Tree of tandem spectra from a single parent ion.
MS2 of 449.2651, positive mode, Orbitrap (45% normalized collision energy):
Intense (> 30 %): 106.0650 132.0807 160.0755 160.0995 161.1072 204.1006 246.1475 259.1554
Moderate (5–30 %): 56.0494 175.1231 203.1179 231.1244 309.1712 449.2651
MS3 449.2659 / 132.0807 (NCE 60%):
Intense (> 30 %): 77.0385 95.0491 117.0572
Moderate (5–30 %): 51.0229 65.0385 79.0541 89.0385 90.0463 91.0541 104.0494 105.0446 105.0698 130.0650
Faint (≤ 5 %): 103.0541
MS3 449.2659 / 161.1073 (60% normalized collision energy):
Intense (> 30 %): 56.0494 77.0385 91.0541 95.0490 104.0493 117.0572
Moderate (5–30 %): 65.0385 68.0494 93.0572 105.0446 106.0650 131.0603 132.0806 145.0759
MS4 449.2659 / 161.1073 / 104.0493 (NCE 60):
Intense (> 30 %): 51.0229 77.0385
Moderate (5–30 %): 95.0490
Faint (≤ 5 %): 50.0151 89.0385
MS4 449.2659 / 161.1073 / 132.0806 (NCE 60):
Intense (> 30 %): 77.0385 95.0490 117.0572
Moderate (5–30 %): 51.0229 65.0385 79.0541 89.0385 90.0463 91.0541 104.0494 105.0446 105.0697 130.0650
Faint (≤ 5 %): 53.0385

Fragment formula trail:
C25H33N6O2+, minus C16H23N5O2 gives C9H10N+
C25H33N6O2+, minus C15H20N4O2 gives C10H13N2+, minus C3H7N gives C7H6N+
C25H33N6O2+, minus C15H20N4O2 gives C10H13N2+, minus CH3N gives C9H10N+
1. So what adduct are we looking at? [M+H]+
2. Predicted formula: C25H32N6O2
3. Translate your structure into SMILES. c1c(C(C)(C)C)nn(-c2nc(C)cc(C)n2)c1OCC(=O)N1CCN(c2ccccc2)CC1
